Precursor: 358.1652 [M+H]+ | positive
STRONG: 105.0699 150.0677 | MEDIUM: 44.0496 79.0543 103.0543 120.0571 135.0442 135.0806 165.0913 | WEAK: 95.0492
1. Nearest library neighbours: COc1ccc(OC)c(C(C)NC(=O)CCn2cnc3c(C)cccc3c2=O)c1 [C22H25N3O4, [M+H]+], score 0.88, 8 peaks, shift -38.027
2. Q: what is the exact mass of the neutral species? 357.1576
3. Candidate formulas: C20H23NO5 (+0.8 ppm), C13H29ClN3O4P (-1.4 ppm), C13H20F5N5O (-2.5 ppm); 26 CHNOPSFCl formulas within 5 ppm
4. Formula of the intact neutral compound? C20H23NO5
5. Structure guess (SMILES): O(C)c1ccc(OC)c(C(C)NC(=O)CCc2ccc(C(=O)O)cc2)c1
6. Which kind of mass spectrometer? Orbitrap ID-X
7. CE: 60% (normalized)
